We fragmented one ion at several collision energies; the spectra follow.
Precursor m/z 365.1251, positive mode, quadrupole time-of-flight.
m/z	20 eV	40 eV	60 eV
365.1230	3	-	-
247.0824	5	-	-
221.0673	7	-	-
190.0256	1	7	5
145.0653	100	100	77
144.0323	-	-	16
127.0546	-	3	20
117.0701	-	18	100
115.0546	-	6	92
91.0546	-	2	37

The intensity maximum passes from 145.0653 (C10H9O+) at low energy to 117.0701 (C9H9+) at high energy.
adduct	[M+H]+
fragments	145.0653 C10H9O+; 144.0323 C8H4N2O+; 127.0546 C10H7+; 117.0701 C9H9+; 115.0546 C9H7+; 91.0546 C7H7+
formula	C19H16N4O4
smiles	CC(c1cc2ccccc2o1)N(C)C(=O)c1n[nH]c2ccc([N+](=O)[O-])cc12
